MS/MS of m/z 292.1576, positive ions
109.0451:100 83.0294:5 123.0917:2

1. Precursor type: [M+H]+
2. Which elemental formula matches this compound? C14H18FN5O
3. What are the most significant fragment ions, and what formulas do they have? 109.0451 C7H6F+
4. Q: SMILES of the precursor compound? n1nnc(N2CCC(CO)CC2)n1Cc1ccccc1F
5. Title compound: (1-{1-[(2-fluorophenyl)methyl]-1H-1,2,3,4-tetrazol-5-yl}piperidin-4-yl)methanol
6. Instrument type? Bruker timsTOF Pro 2
7. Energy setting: 40 eV
8. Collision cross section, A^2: 163.4
